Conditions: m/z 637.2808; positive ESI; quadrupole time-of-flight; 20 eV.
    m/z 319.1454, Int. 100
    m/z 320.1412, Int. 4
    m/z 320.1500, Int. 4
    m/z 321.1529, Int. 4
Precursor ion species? [2M+H]+. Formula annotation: C20H18N2O2. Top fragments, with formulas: 319.1454 C20H19N2O2+.
